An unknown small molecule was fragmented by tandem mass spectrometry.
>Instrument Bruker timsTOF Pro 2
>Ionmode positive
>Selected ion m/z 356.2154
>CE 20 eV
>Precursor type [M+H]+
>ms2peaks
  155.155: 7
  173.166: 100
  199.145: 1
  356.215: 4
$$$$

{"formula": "C18H27F2N3O2", "smiles": "CC1CN(CC(C)(C)O)CCN1C(=O)NCCc1cc(F)ccc1F"}
